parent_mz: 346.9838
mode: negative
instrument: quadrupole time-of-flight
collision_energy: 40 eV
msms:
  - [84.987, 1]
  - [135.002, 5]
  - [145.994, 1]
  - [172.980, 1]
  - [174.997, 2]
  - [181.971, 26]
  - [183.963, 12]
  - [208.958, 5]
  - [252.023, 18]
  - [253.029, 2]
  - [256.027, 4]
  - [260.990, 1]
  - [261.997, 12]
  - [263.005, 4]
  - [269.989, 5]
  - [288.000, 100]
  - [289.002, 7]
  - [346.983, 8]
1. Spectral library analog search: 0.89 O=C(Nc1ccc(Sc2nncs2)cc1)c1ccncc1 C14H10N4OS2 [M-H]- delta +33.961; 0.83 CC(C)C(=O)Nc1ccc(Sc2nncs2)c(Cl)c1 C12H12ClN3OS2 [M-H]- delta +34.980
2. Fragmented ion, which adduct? [M-H]-
3. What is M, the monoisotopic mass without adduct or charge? 347.9906
4. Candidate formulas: C14H9ClN4OS2 (+1.3 ppm), C11H16Cl2FO3PS (-2.3 ppm), C13H13ClO5S2 (+5.1 ppm); 134 CHNOPSFCl formulas within 10 ppm
5. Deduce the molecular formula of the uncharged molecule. C14H9ClN4OS2
6. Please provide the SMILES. O=C(Nc1ccc(Sc2nncs2)c(Cl)c1)c1ccncc1
